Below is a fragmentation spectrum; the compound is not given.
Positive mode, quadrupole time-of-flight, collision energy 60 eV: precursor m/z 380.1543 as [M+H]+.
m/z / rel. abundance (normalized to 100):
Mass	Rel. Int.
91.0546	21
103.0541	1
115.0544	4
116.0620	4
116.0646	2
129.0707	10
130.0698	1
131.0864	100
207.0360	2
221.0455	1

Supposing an [M+H]+ ion, M works out to 380.1543 - 1.0073 = 379.1470 Da.
Mass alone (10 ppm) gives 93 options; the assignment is C20H21N5OS, error +0.9 ppm, RDBE 13.
Top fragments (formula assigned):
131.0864 C10H11+, loss of C10H11N5OS
129.0707 C10H9+, loss of C10H13N5OS
116.0620 C9H8+, loss of C11H14N5OS
115.0544 C9H7+, loss of C11H15N5OS
91.0546 C7H7+, loss of C13H15N5OS; benzyl/tropylium
Substructures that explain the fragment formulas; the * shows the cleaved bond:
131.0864 *C1CCCc2ccccc21
129.0707 *C1CCCc2ccccc21
116.0620 *CCCc1ccccc1*
115.0544 *CCCc1ccccc1*
The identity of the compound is CN(Cc1nnc2n(C)c(=O)c3sccc3n12)C1CCCc2ccccc21, formula C20H21N5OS.
